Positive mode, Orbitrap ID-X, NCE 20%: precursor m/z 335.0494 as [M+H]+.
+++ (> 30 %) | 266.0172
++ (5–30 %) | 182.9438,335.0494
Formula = C14H15BrN4O
Smiles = c1ccc(C(=O)N2CCC(n3ccnn3)CC2)cc1Br
